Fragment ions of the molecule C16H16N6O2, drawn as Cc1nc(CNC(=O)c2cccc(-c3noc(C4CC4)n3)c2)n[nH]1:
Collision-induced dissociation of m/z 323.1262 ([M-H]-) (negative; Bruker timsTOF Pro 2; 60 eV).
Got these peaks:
160.054/41 | 142.042/4 "C8H4N3-" | 142.038/5 | 117.046/48 "C7H5N2-" | 109.041/100 "C5H5N2O-" |
102.033/5 "C7H4N-" | 82.045/5 | 82.041/5 "C3H4N3-"
